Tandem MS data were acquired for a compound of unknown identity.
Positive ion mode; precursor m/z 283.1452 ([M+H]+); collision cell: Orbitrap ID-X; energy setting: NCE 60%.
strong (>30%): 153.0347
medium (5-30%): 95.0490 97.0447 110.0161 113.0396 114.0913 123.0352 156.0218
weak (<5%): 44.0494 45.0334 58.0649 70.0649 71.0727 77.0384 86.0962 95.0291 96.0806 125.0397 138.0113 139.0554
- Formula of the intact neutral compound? C14H19FN2O3
- Structure, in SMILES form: COc1ccc(F)cc1C(=O)NCC1CN(C)CCO1
